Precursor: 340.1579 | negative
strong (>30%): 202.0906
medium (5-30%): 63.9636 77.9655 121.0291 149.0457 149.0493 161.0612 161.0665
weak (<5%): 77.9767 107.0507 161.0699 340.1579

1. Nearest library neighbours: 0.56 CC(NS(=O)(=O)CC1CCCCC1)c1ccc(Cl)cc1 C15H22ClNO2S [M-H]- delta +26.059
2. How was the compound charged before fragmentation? [M-H]-
3. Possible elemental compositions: C17H27NO4S (-2.6 ppm), C15H21F2N5O2 (-3.4 ppm), C13H20F5N5 (+3.8 ppm), C18H25F2NOS (+7.9 ppm), C15H24FN5OS (-9.9 ppm); 37 CHNOPSFCl formulas within 10 ppm
4. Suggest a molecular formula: C17H27NO4S
5. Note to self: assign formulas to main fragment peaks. 202.0906 C9H16NO2S-; 161.0612 C10H9O2-; 121.0291 C7H5O2-; 77.9655 NO2S-; 63.9636 O2S-
6. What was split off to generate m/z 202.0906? C8H10O2
7. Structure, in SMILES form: COc1ccc(OC)c(C(C)NS(=O)(=O)CC2CCCCC2)c1
8. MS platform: Bruker timsTOF Pro 2
9. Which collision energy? 40 eV
10. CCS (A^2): 183.9
